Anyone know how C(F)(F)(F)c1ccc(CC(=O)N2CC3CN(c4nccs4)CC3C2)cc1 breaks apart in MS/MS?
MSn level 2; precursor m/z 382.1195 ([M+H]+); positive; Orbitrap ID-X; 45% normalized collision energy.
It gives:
44.0496=104 <C2H6N+>
86.0059=87 <C3H4NS+>
159.0423=348 <C8H6F3+>
167.0311=1000
196.0913=828
214.0852=86
362.1164=75
382.1221=166
